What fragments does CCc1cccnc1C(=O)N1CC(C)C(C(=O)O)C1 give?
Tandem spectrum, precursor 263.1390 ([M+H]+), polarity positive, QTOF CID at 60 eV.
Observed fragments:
               m/z    intensidade (%)         atribuição
--------------------------------------------------------
           77.0395                 54              C6H5+
           78.0346                 68             C5H4N+
           79.0551                 18              C6H7+
           80.0501                 10             C5H6N+
          104.0502                  4             C7H6N+
          105.0583                  3             C7H7N+
          106.0658                100             C7H8N+
